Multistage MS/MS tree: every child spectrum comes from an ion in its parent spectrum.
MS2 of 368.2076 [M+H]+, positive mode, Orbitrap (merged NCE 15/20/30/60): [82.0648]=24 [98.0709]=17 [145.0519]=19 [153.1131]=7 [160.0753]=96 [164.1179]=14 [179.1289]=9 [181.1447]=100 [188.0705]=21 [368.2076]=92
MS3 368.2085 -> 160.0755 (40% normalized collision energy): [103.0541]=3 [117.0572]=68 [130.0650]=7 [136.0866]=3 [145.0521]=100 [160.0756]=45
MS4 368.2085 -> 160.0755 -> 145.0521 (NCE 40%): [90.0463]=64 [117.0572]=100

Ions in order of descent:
C20H26N5O2+ -(C10H16N4O)-> C10H10NO+ -(CH3)-> C9H7NO+
Suggest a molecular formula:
C20H25N5O2
Which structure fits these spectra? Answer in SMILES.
CCn1cnnc1C1CCN(C(=O)Cc2c[nH]c3ccc(OC)cc23)CC1
